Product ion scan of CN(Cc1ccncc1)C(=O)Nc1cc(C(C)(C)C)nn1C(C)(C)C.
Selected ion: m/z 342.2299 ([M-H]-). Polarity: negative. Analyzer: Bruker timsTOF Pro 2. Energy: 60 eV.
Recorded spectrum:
164.0830 100 C8H10N3O-
78.0358 67 C5H4N-
148.0514 49 C7H6N3O-
149.0595 45 C7H7N3O-
92.0511 5 C6H6N-
138.1041 4 C7H12N3-
227.1303 2
119.0620 2 C7H7N2-
Ion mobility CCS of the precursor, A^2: 194.9
